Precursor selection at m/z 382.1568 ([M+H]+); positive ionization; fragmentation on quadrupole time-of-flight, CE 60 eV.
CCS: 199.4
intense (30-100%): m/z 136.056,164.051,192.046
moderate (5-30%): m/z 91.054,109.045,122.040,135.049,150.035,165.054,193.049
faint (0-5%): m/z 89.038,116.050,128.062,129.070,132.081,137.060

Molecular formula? C21H20FN3O3. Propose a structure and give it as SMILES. C1Cc2cc(C(=O)NC3CCC(=O)NC3c3ccccc3)c(F)cc2NC1=O.
